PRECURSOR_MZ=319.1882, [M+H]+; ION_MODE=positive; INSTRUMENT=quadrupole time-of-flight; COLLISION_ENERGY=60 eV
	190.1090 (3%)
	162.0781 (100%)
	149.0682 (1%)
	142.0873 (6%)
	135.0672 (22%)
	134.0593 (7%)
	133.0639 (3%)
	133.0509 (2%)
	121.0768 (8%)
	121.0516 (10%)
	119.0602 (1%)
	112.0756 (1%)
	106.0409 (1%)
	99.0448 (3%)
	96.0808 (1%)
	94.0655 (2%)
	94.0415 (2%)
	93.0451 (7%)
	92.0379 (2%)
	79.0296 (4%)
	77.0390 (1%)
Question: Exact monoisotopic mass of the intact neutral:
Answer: 318.1804
Question: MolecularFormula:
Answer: C15H22N6O2
Question: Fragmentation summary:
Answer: 190.1090 C9H12N5+, 162.0781 C7H8N5+, 142.0873 C7H12NO2+, 135.0672 C6H7N4+, 121.0516 C5H5N4+
Question: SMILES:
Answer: Cc1nc2ccc(NCCCN3CCC(C(=O)O)CC3)nn2n1
